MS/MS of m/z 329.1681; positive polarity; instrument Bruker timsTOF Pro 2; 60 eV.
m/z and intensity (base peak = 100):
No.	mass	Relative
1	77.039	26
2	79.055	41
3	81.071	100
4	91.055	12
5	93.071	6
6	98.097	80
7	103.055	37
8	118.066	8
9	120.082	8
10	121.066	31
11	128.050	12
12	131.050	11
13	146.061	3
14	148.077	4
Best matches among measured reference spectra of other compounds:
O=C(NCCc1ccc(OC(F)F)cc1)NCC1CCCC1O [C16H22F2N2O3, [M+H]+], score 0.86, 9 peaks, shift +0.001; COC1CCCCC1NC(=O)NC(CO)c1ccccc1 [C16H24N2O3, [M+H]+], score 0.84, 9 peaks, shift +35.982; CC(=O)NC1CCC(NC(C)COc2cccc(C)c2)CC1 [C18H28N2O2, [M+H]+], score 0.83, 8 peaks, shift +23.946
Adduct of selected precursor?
[M+H]+
Neutral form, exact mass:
328.1598
Write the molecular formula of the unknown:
C16H22F2N2O3
MS2 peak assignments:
98.097 C6H12N+, 81.071 C6H9+
Proposed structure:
c1(OC(F)F)ccccc1CCNC(=O)NC1CCCCC1O
